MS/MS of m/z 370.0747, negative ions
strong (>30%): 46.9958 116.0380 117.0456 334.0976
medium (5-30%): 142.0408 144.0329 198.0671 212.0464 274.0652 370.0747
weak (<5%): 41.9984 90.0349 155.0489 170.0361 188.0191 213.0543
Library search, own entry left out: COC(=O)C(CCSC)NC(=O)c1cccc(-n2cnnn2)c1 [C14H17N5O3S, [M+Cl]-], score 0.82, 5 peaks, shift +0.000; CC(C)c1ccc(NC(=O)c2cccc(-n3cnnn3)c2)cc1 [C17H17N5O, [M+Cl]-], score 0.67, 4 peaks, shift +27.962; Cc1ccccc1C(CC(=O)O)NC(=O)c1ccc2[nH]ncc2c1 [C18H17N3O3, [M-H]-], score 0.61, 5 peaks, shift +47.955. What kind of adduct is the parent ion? [M+Cl]-. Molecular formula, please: C14H17N5O3S. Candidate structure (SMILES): COC(=O)C(CCSC)NC(=O)c1ccc(-n2cnnn2)cc1. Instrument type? Orbitrap ID-X, MSn scans merged into one pseudo-MS2. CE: stepped or merged NCE 15/20/40/60.
